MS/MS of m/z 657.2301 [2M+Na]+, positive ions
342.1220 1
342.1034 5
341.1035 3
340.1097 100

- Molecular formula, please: C16H19N3O2S
- Annotated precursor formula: C32H38N6NaO4S2+
- Instrument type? Bruker timsTOF Pro 2
- Energy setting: 20 eV
- CCS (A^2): 242.7
